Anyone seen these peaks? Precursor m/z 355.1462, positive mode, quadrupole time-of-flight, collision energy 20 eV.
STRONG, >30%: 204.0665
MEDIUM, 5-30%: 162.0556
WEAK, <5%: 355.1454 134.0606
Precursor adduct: [M+H]+. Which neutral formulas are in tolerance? C20H19FN2O3 (+2.7 ppm), C12H20F6N2O3 (+3.1 ppm), C10H17F3N8O3 (+3.8 ppm), C15H19F5N2O2 (+6.4 ppm), C14H24ClFN2O5 (+8.9 ppm); 76 CHNOPSFCl formulas within 10 ppm. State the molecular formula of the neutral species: C20H19FN2O3. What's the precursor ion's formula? C20H20FN2O3+. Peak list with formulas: 204.0665 C11H10NO3+. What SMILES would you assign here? O=C(CCN1C(=O)COc2ccccc21)N1CCCc2ccc(F)cc21.
